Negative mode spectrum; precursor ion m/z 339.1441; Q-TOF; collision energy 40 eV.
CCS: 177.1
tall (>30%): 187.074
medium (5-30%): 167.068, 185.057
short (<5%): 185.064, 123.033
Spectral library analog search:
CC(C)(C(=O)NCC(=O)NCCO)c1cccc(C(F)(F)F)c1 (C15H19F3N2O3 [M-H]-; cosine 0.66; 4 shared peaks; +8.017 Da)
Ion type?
[M-H]-
Formula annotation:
C16H19F3N4O
Give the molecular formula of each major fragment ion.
187.074 C10H10F3-; 185.057 C10H8F3-; 167.068 C10H9F2-
Candidate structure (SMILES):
CCn1cnnc1CNC(=O)C(C)(C)c1cccc(C(F)(F)F)c1
